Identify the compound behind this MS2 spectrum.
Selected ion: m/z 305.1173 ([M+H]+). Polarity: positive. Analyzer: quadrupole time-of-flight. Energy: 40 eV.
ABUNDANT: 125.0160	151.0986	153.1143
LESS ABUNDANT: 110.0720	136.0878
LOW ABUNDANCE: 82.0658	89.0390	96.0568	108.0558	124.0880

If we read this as [M+H]+, the neutral should be 305.1173 - 1.0073 = 304.1100 Da.
50 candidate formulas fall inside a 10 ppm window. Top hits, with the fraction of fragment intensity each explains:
C10H14F2N6O3 +1.6 ppm, 100%
C13H16N6OS -2.0 ppm, 100%
C15H17ClN4O +3.1 ppm, 100%
Fragments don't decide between C15H17ClN4O and C10H14F2N6O3 here. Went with C15H17ClN4O (+3.1 ppm, RDBE 9).
Explained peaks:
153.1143 C7H13N4+, loss of C8H5ClO
151.0986 C7H11N4+, loss of C8H7ClO
136.0878 C7H10N3+, loss of C8H8ClNO
125.0160 C7H6Cl+, loss of C8H12N4O; chlorobenzyl
124.0880 C6H10N3+, loss of C9H8ClNO
110.0720 C5H8N3+, loss of C10H10ClNO
96.0568 C4H6N3+, loss of C11H12ClNO
89.0390 C7H5+, loss of C8H13ClN4O
82.0658 C5H8N+, loss of C10H10ClN3O
Portions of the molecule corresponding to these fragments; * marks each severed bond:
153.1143 *N1CCC(c2nnc[nH]2)CC1
151.0986 *N1CCC(c2nnc[nH]2)CC1
136.0878 *CCC(CC*)c1nnc[nH]1
125.0160 *Cc1ccc(Cl)cc1
These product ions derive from O=C(Cc1ccc(Cl)cc1)N1CCC(c2nnc[nH]2)CC1, molecular formula C15H17ClN4O.
